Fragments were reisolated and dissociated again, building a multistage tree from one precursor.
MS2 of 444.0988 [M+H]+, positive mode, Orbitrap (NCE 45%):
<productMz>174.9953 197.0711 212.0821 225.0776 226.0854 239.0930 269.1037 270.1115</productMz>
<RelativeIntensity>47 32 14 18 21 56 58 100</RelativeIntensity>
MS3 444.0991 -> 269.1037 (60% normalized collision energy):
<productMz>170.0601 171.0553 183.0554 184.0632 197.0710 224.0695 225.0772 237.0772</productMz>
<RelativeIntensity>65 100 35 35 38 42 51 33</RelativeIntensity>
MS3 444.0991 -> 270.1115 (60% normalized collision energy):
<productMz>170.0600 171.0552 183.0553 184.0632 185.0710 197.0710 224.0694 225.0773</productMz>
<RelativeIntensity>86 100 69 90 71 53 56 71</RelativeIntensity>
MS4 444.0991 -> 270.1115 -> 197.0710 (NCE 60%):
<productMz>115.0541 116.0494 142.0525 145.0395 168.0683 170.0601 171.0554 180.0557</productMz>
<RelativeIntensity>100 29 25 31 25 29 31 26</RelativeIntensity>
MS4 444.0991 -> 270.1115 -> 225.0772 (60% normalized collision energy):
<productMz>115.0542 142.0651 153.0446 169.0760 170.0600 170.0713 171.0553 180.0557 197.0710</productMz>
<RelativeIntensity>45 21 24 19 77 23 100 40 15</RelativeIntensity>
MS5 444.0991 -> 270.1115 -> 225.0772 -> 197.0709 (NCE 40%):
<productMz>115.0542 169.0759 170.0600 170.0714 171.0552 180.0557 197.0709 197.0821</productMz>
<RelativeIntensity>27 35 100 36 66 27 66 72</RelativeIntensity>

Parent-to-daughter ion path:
C21H20Cl2N5O2+ -(C7H7Cl2N)-> C14H13N4O2+
formula	C21H19Cl2N5O2
smiles	CC(Oc1ccc2[nH]nc(C=Cc3cnn(CCO)c3)c2c1)c1c(Cl)cncc1Cl
